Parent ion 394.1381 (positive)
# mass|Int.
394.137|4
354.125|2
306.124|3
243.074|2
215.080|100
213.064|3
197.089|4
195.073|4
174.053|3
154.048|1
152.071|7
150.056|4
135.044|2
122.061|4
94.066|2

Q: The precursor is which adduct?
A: [M+H]+
Q: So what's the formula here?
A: C19H18F3N3O3
Q: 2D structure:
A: Cc1nc2c(c(C(F)(F)F)n1)CC(C(=O)Nc1cc3c(cc1C)OCO3)CC2
Q: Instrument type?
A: Bruker timsTOF Pro 2
Q: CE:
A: 40 eV
Q: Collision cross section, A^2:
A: 190.7
